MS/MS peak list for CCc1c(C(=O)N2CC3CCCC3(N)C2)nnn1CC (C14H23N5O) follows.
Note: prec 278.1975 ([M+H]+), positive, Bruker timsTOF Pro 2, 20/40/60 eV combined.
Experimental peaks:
	278.198:1.00
	110.097:0.27
	261.172:0.09
	152.083:0.09
	124.077:0.07
	84.082:0.06
	81.071:0.05
	93.071:0.05
	120.082:0.04
	164.109:0.03
	77.040:0.03
CCS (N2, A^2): 168.5
